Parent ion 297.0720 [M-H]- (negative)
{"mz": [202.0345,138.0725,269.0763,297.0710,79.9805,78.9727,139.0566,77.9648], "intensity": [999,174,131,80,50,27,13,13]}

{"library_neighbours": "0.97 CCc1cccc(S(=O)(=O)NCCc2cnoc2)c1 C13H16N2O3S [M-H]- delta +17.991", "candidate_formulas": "C11H9F3N6O (+0.9 ppm), C13H15FN2O3S (+1.8 ppm), C10H20Cl2N4S (+2.4 ppm), C18H12F2O2 (-4.2 ppm), C10H17Cl2FN4O (+9.8 ppm); 52 CHNOPSFCl formulas within 10 ppm", "formula": "C13H15FN2O3S", "smiles": "Cc1cc(S(=O)(=O)NCCc2cnoc2)cc(C)c1F", "instrument": "Bruker timsTOF Pro 2", "collision_energy": "stepped 20/40/60 eV", "ccs": "162.8"}
